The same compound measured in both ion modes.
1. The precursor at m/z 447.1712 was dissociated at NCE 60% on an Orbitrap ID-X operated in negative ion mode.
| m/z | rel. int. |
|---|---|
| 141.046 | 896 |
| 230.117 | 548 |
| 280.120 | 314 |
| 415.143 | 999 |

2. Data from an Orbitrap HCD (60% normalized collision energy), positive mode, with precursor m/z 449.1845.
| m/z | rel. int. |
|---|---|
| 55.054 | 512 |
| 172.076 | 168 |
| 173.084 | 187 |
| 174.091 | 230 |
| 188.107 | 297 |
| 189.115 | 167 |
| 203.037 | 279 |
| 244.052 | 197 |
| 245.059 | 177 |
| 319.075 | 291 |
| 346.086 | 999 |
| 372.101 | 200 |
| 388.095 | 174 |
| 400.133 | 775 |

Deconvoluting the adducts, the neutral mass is 448.1785 from 447.1712 as [M-H]-, 448.1772 from 449.1845 as [M+H]+.
Question: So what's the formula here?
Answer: C24H25ClN6O
Question: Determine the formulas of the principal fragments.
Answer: from the [M+H]+ precursor, 400.133 C23H19ClN5+; 346.086 C19H13ClN5+; 319.075 C18H12ClN4+; 188.107 C12H14NO+; 55.054 C4H7+
Question: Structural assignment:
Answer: N(c1ncc(Cl)c(-c2c[nH]c3ccccc23)n1)c1ccc(N2CCC(N)CC2)cc1OC
